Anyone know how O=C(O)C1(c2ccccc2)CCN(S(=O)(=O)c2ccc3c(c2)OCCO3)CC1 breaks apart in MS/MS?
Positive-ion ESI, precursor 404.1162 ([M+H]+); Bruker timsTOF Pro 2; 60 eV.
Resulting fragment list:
m/z,相対強度
199.0057,34
163.0503,50
158.0970,70
151.0395,122
135.0445,982
131.0854,37
107.0128,999
105.0333,20
91.0542,50
79.0541,42
79.0178,59
77.0386,76
CCS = 192.2
